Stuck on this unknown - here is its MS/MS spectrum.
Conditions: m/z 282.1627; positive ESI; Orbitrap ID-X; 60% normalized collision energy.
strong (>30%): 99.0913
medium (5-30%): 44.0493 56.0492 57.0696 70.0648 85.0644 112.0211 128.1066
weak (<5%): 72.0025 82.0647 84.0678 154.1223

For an [M+H]+ ion, the uncharged species has mass 282.1627 - 1.0073 = 281.1554 Da.
5 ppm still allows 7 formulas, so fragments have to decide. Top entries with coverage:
C11H21F2N3O3 +1.2 ppm, 91%
C14H23N3OS -2.7 ppm, 100%
C16H24ClNO +2.8 ppm, 43%
C7H20FN9S +2.8 ppm, 93%
C15H24NO2P +3.4 ppm, 43%
Second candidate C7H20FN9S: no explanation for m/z 128.1066. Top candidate C14H23N3OS: C7H14NO+.
C14H23N3OS accounts for the largest share of fragment intensity and is selected (-2.7 ppm, RDBE 5).
Taking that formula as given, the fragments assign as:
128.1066 C7H14NO+, loss of C7H10N2S
112.0211 C5H6NS+, loss of C9H18N2O
99.0913 C5H11N2+, loss of C9H13NOS
85.0644 C5H9O+, loss of C9H15N3S
82.0647 C5H8N+, loss of C9H16N2OS
70.0648 C4H8N+, loss of C10H16N2OS
57.0696 C4H9+, loss of C10H15N3OS; butyl cation
56.0492 C3H6N+, loss of C11H18N2OS
44.0493 C2H6N+, loss of C12H18N2OS
Fragment-to-structure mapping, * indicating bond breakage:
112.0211 *Cc1nc(C)cs1
99.0913 *CN1CCN(*)CC1
85.0644 *C(=O)CCCC
57.0696 *CCCC
Compound: CCCCC(=O)N1CCN(Cc2nc(C)cs2)CC1; Formula: C14H23N3OS
